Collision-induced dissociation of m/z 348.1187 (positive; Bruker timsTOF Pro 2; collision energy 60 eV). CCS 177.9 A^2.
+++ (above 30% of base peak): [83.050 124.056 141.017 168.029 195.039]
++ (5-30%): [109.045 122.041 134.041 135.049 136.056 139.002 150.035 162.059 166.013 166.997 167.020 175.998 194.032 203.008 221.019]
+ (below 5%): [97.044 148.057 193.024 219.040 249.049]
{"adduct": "[M+H]+", "candidate_formulas": "C16H17N3O6 (-0.9 ppm), C16H23ClFNO2S (-2.3 ppm), C17H18FN3O2S (+3.0 ppm), C10H23Cl2N5O4 (-3.7 ppm); 79 CHNOPSFCl formulas within 10 ppm", "formula": "C17H18FN3O2S", "fragments": "221.019 C10H6FN2OS+, 195.039 C9H8FN2S+, 83.050 C5H7O+", "smiles": "CC1CC1C(=O)NCCC(=O)Nc1scnc1-c1ccc(F)cc1", "name": "N-[4-(4-fluorophenyl)-1,3-thiazol-5-yl]-3-[(2-methylcyclopropyl)formamido]propanamide"}
